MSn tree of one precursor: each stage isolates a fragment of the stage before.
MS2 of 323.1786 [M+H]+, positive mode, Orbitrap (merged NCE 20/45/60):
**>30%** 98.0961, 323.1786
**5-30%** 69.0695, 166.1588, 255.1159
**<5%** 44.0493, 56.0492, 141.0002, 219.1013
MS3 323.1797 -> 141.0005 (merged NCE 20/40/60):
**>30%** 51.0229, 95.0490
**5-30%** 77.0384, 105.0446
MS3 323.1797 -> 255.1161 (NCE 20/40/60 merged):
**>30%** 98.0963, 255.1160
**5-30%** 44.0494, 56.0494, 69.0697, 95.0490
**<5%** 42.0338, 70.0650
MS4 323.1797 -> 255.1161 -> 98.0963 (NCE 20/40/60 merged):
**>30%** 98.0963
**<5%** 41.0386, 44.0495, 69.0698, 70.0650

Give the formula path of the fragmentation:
C17H27N2O2S+ -(C11H22N2)-> C6H5O2S+
C17H27N2O2S+ -(C5H8)-> C12H19N2O2S+ -(C6H7NO2S)-> C6H12N+
- Candidate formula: C17H26N2O2S
- Elucidated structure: O=S(=O)(NCC1CCN(C2CCCC2)CC1)c1ccccc1
